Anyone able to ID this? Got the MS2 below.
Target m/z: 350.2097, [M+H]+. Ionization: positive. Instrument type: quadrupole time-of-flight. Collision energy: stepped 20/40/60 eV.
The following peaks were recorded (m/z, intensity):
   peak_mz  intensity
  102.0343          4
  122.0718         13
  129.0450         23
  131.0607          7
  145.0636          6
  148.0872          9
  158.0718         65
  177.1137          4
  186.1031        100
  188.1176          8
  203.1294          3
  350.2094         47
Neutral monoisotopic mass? 349.2015. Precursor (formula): C19H24N7+. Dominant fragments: 188.1176 C11H14N3+, 186.1031 C11H12N3+, 158.0718 C9H8N3+, 148.0872 C8H10N3+, 145.0636 C8H7N3+, 131.0607 C8H7N2+, 129.0450 C8H5N2+, 122.0718 C6H8N3+. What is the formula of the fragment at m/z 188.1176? C11H14N3+. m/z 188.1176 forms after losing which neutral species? C8H10N4. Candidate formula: C19H23N7. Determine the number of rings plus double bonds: 12. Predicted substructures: tertiary amine; aniline nitrogen; benzene ring; piperazine; pyrimidine. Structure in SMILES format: c1cnc(N2CCN(CCCNc3cnc4ccccc4n3)CC2)nc1.
